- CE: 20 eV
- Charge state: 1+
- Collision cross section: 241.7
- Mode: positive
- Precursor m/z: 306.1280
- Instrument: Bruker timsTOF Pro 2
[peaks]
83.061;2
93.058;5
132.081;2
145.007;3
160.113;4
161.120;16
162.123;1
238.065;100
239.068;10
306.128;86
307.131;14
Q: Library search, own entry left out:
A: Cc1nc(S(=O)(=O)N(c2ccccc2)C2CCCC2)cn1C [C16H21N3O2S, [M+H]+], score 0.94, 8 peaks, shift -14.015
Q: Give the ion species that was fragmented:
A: [M+H]+
Q: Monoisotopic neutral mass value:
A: 305.1198
Q: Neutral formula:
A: C15H19N3O2S
Q: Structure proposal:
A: c1cccc(N(C2CCCC2)S(=O)(=O)c2cnn(C)c2)c1
Q: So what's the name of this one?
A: N-cyclopentyl-1-methyl-N-phenyl-1H-pyrazole-4-sulfonamide
